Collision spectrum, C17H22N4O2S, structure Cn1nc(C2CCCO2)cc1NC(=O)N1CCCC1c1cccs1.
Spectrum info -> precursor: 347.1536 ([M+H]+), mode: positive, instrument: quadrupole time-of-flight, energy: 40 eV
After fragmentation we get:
s (30-100%): 137.043 [C8H9S+] 176.082 [C9H10N3O+] 194.093 [C9H12N3O2+] | m (5-30%): 133.077 [C8H9N2+] 135.056 [C7H7N2O+] 136.051 [C6H6N3O+] 164.082 [C8H10N3O+] | w (0-5%): 97.011 [C5H5S+]
Ion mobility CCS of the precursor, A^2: 184.3
